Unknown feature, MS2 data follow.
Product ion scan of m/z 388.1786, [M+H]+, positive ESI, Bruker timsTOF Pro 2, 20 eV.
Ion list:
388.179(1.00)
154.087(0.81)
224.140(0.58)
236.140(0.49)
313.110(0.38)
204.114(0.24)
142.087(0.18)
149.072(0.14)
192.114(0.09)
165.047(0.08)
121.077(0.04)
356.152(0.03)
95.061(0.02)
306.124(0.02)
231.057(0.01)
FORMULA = C19H22FN5O3
SMILES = COCCN1C(=O)CC(CNc2nc3cc(F)ccc3o2)C1c1cnn(C)c1
